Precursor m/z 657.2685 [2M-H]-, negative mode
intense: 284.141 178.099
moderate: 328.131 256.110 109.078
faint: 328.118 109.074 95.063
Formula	C17H19N3O4
Smiles	CCc1cc(C(=O)N2CCOc3ccccc3C2C(=O)O)n(C)n1
Instrument	Bruker timsTOF Pro 2
Collision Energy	20/40/60 eV combined
Ccs	256.4
